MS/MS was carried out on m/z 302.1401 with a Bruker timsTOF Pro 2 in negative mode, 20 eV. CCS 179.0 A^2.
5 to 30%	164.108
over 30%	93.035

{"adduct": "[M-H]-", "neutral_mass": "303.1471", "formula": "C17H21NO4", "smiles": "C1(C2CC2C(=O)NC(C)(COc2ccccc2)C(=O)O)CC1"}
